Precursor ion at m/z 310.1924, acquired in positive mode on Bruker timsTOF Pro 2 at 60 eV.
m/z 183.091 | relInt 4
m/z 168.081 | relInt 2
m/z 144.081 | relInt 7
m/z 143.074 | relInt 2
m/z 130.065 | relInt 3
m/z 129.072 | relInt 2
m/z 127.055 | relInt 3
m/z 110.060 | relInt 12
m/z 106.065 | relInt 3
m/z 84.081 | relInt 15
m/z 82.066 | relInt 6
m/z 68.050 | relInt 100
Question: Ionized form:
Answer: [M+H]+
Question: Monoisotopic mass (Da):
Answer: 309.1841
Question: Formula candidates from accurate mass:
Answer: C9H24FN9S (-2.6 ppm), C18H28ClNO (-2.6 ppm), C19H23N3O (+3.3 ppm); 14 CHNOPSFCl formulas within 10 ppm
Question: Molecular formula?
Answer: C19H23N3O
Question: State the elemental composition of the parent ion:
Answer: C19H24N3O+
Question: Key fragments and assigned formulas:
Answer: 110.060 C6H8NO+; 84.081 C5H10N+; 68.050 C4H6N+
Question: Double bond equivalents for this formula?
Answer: 10
Question: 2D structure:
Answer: Cc1noc(C)c1CN1CCC(c2c[nH]c3ccccc23)CC1
